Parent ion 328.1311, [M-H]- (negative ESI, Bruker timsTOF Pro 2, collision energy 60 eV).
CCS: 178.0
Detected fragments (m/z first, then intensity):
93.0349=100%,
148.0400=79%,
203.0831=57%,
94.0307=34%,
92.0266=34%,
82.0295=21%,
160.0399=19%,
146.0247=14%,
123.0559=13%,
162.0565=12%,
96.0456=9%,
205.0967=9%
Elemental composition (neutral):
C17H19N3O4
SMILES:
Cc1cc(CC(=O)N2CCN(C(=O)c3cccc(O)c3)CC2)no1
